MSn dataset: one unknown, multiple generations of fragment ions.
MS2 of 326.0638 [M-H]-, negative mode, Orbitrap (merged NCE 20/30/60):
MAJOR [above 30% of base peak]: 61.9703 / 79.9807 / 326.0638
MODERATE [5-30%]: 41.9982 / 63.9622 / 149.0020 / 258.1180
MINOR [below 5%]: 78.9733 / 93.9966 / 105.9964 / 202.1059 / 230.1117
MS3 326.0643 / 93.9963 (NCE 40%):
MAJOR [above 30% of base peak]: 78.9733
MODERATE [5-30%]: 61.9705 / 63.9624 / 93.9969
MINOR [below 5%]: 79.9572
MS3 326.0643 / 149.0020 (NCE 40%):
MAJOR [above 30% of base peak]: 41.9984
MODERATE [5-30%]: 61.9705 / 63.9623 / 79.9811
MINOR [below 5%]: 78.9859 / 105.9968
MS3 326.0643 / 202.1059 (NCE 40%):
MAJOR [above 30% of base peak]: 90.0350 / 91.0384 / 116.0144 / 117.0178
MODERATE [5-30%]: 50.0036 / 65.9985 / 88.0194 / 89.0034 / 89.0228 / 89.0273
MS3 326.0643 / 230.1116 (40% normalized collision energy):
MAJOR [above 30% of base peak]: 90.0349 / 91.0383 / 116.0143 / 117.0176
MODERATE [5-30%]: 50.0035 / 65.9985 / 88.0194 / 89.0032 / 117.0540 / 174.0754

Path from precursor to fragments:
C13H16N3O3S2-, minus C12H12N2OS gives CH4NO2S-
C13H16N3O3S2-, minus C10H11NS gives C3H5N2O3S-
Formula	C13H17N3O3S2
Smiles	Cc1ccc(C)n1-c1sccc1C(=O)NCCS(N)(=O)=O
